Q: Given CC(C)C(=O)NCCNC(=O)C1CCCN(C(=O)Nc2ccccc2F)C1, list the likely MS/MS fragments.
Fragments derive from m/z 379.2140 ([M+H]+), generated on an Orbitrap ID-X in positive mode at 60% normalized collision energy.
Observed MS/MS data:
114.0911; 100 / 181.0973; 74 / 84.0805; 15
180.1133; 14 / 112.0755; 11 / 88.0389; 9
43.0541; 8 / 154.1337; 7
